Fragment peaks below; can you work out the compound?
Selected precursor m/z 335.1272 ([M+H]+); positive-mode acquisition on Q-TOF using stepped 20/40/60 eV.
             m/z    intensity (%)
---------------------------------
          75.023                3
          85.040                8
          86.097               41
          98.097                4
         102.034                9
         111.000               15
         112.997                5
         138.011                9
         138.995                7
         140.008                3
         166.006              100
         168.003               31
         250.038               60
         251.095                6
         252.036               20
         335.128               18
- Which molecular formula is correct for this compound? C16H19ClN4O2
- Which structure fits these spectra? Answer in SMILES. Cc1noc(CNc2cc(Cl)ccc2C(=O)N2CCCCC2)n1
